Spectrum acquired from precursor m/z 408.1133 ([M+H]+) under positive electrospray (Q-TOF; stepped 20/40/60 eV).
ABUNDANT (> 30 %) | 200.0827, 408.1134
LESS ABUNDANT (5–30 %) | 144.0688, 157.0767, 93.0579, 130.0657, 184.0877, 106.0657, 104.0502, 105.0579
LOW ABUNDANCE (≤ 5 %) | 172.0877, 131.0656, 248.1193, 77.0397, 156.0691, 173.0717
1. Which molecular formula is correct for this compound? C20H17N5O3S
2. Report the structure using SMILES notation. Cc1cc(Oc2ncccn2)ccc1NS(=O)(=O)c1cnn(-c2ccccc2)c1
